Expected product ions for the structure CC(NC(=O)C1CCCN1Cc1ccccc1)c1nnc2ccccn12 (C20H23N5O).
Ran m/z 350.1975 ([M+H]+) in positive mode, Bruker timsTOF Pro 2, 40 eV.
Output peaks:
91.0544 999
160.1128 929
146.0719 484
93.0449 64
210.1033 44
120.0555 29
